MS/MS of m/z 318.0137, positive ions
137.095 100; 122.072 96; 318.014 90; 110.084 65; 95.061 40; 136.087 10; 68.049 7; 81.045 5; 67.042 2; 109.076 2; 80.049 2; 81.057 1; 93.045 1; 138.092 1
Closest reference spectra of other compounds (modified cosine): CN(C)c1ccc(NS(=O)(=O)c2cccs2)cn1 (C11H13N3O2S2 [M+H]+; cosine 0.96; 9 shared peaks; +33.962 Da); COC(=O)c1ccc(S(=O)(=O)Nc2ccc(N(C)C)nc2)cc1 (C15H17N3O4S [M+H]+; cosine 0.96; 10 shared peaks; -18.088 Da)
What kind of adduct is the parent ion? [M+H]+
Molecule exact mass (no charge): 317.0059
Formula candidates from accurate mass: C11H12ClN3O2S2 (+1.5 ppm), C9H17ClNO3PS2 (-3.7 ppm), C15H8ClNO5 (-8.4 ppm), C7H10Cl2FN5O4 (-9.3 ppm); 75 CHNOPSFCl formulas within 10 ppm
Q: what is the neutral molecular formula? C11H12ClN3O2S2
Formula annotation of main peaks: 136.087 C7H10N3+; 122.072 C6H8N3+; 95.061 C5H7N2+
Structure, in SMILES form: CN(C)c1ccc(NS(=O)(=O)c2ccc(Cl)s2)cn1
Assigned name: 5-chloro-N-[6-(dimethylamino)pyridin-3-yl]thiophene-2-sulfonamide
Instrument: Bruker timsTOF Pro 2
CE: stepped 20/40/60 eV
Collision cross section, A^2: 169.8
